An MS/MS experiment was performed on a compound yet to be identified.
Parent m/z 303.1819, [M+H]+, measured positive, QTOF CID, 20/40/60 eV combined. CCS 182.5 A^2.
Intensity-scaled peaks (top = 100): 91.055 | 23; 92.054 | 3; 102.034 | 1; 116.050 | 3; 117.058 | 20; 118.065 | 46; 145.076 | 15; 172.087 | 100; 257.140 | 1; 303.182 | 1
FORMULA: C16H22N4O2
SMILES: CCOC1COCC1NCc1ccc(-n2cncn2)c(C)c1
